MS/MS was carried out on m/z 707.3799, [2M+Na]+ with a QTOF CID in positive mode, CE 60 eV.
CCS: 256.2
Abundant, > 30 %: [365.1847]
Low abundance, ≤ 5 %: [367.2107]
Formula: C20H26N2O3
Fragments: 365.1847 C20H26N2NaO3+
